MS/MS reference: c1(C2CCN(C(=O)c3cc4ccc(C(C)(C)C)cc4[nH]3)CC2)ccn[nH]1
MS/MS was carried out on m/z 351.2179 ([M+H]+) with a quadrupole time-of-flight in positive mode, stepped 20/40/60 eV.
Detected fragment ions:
• 135.0924:15.1 C8H11N2+
• 150.1033:8.4 C8H12N3+
• 152.1190:56.9 C8H14N3+
• 157.0894:56.4 C11H11N+
• 172.1130:4.0 C12H14N+
• 178.0984:58.1 C9H12N3O+
• 200.1079:100.0 C13H14NO+
• 351.2192:28.5 C21H27N4O+
CCS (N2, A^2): 195.4
